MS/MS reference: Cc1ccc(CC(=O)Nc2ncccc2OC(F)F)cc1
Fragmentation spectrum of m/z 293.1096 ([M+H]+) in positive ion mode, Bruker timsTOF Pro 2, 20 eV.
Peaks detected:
93.0459   2 | 105.0709   8 | 121.0403   2 | 141.0468   3 | 161.0528   100 C6H7F2N2O+ | 275.1004   8 C15H13F2N2O+ | 293.1104   94 C15H15F2N2O2+
